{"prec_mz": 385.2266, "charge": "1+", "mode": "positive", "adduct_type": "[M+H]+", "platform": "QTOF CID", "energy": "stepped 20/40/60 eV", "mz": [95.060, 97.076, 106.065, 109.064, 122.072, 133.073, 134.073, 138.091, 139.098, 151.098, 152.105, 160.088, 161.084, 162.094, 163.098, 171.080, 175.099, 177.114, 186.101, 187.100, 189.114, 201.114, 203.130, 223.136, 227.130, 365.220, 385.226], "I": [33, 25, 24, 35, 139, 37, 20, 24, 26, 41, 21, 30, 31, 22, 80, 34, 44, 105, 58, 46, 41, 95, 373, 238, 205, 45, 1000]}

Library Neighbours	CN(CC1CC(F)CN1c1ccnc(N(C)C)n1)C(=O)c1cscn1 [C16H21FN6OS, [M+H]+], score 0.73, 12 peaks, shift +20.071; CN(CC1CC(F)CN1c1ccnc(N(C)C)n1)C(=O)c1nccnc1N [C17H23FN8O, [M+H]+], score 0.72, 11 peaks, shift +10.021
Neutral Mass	384.2186
Formula	C19H25FN8
Fragments	227.130 C13H15N4+, 223.136 C11H16FN4+, 203.130 C11H15N4+, 177.114 C9H13N4+, 122.072 C6H8N3+
Groups	nitrile, pyrrolidine, pyrimidine
Smiles	Cc1nnc(N(C)CC2CC(F)CN2c2ccnc(N(C)C)n2)c(C#N)c1C
